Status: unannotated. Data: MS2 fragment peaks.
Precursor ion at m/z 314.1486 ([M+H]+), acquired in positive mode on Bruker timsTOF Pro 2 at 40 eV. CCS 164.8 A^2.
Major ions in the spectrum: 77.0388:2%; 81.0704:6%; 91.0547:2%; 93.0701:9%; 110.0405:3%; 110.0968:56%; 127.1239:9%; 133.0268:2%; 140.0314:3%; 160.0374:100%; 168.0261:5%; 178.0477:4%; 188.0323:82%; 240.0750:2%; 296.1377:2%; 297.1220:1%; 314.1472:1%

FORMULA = C15H18F3N3O
SMILES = NC12CCCC1CN(C(=O)Cc1cccc(C(F)(F)F)n1)C2
